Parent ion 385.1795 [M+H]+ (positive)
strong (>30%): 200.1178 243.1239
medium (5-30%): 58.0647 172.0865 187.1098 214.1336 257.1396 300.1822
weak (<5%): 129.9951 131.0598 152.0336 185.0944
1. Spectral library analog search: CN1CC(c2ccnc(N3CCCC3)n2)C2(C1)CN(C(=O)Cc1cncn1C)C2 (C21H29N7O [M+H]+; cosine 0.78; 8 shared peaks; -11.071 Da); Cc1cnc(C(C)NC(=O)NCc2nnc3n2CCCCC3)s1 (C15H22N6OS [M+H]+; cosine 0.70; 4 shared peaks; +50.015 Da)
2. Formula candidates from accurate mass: C14H24F4N6S (+0.8 ppm), C19H24N6OS (-2.6 ppm), C21H27F3OS (-3.2 ppm), C19H29FN2OS2 (+4.4 ppm), C20H29ClO5 (+4.9 ppm); 46 CHNOPSFCl formulas within 5 ppm
3. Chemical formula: C19H24N6OS
4. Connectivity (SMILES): n1c(C2CN(C)CC23CN(C(=O)c2nccs2)C3)ccnc1N1CCCC1
5. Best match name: 6-methyl-8-[2-(pyrrolidin-1-yl)pyrimidin-4-yl]-2-(1,3-thiazole-2-carbonyl)-2,6-diazaspiro[3.4]octane
6. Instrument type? Orbitrap ID-X
7. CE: NCE 60
